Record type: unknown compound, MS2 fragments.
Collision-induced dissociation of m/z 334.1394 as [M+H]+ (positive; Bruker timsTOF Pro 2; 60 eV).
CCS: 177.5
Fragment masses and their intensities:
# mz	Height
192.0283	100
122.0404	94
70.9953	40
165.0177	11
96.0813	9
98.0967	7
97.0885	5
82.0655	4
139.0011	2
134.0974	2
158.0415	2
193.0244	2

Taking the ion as [M+H]+, the neutral mass is 334.1394 - 1.0073 = 333.1321 Da.
54 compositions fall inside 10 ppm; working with C17H20FN3OS (+3.0 ppm; RDBE 9).
Explaining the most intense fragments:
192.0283 C10H7FNS+, loss of C7H14N2O
98.0967 C6H12N+, loss of C11H9FN2OS
97.0885 C6H11N+, loss of C11H10FN2OS
96.0813 C6H10N+, loss of C11H11FN2OS
82.0655 C5H8N+, loss of C12H13FN2OS
Parts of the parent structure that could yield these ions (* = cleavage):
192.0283 *Cc1csc(-c2ccc(F)cc2)n1
98.0967 *N1CCCCC1(*)C
97.0885 *N1CCCCC1(*)C
96.0813 *N1CCCCC1(*)C
Hit: 1-{[2-(4-fluorophenyl)-1,3-thiazol-4-yl]methyl}-2-methylpiperidine-2-carboxamide, C17H20FN3OS, CC1(C(N)=O)CCCCN1Cc1csc(-c2ccc(F)cc2)n1
